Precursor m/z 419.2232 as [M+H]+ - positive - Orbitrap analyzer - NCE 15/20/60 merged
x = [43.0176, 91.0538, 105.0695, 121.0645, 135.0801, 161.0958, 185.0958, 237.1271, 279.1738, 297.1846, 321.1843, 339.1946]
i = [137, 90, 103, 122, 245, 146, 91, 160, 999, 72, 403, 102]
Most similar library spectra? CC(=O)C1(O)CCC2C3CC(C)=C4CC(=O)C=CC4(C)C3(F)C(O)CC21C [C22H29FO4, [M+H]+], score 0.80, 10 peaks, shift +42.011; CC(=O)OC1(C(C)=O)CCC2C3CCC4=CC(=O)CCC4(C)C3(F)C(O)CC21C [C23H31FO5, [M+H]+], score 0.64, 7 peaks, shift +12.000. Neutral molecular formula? C24H31FO5. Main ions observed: 321.1843 C22H25O2+; 237.1271 C17H17O+; 135.0801 C9H11O+. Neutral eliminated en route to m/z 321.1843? C2H7FO3. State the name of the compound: Fluorometholone acetate. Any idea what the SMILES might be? CC(=O)OC1(C(C)=O)CCC2C3CC(C)C4=CC(=O)C=CC4(C)C3(F)C(O)CC21C.
